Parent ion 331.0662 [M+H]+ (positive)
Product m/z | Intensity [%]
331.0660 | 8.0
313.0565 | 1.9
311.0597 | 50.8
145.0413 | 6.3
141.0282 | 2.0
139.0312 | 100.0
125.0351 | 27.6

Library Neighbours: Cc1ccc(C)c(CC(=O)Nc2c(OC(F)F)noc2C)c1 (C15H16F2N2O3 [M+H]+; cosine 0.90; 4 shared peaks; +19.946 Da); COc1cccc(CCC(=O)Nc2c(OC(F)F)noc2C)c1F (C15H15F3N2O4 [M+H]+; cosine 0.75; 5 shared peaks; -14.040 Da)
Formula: C14H13ClF2N2O3
Fragments: 311.0597 C14H13ClFN2O3+; 125.0351 C5H5N2O2+
Neutral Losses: FH (hydrogen fluoride) to 311.0597
Smiles: Cc1cccc(CC(=O)Nc2c(OC(F)F)noc2C)c1Cl
Instrument: Bruker timsTOF Pro 2
Collision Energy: 20 eV
Ccs: 168.3
